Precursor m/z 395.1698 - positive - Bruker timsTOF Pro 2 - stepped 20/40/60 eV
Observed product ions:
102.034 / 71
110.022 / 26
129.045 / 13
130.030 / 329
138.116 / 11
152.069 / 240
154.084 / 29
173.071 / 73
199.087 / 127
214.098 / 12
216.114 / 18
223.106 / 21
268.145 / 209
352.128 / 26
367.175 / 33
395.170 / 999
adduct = [M+H]+
formula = C19H21F3N4O2
smiles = FC(F)(F)CN1CCCC(N2CCN(C(=O)c3ccccc3C#N)CC2)C1=O
name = 2-{4-[2-oxo-1-(2,2,2-trifluoroethyl)piperidin-3-yl]piperazine-1-carbonyl}benzonitrile
